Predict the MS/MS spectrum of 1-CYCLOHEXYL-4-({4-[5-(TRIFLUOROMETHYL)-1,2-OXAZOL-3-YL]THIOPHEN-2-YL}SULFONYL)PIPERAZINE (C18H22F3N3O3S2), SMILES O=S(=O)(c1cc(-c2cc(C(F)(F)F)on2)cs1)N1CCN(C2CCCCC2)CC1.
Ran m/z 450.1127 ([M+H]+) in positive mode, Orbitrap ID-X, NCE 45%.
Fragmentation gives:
Abundant (>30%)	85.076 [C4H9N2+]	86.083 [C4H10N2+]	368.034 [C12H13F3N3O3S2+]	149.037 [C4H9N2O2S+]	55.054 [C4H7+]
Less abundant (5-30%)	83.085 [C6H11+]	83.060 [C4H7N2+]	56.049 [C3H6N+]	84.068 [C4H8N2+]	112.112 [C7H14N+]	58.065 [C3H8N+]
Low abundance (<5%)	220.004 [C8H5F3NOS+]	44.049 [C2H6N+]	57.057 [C3H7N+]	450.113 [C18H23F3N3O3S2+]	126.127 [C8H16N+]
